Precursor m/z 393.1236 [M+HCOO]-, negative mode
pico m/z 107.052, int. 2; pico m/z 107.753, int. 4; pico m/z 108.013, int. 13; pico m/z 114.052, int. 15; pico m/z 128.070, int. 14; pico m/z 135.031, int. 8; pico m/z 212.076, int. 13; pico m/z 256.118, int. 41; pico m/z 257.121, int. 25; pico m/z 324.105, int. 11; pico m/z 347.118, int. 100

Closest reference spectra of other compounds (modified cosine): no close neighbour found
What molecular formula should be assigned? C16H20N4O3S
Precursor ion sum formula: C17H21N4O5S-
From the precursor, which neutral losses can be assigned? CH2O2 (formic acid from the adduct) to 347.118
Structure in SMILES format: CN(C)S(=O)(=O)c1cccc2c1CCN(C(=O)Cn1ccnc1)C2
Instrument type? Bruker timsTOF Pro 2
CE: 20/40/60 eV combined
CCS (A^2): 187.3
